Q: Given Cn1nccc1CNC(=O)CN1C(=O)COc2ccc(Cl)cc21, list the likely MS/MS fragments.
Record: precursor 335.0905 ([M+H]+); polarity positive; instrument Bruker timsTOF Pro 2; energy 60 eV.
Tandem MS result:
mz <- c(68.0496, 77.0386, 81.0446, 83.0610, 95.0607, 111.0000, 113.0158, 141.0106, 168.0204)
relInt <- c(3, 6, 2, 5, 100, 8, 4, 13, 7)
assignment <- c(NA, "C6H5+", "C4H5N2+", "C4H7N2+", "C5H7N2+", "C6H4Cl+", "C6H6Cl+", "C7H6ClO+", "C8H7ClNO+")
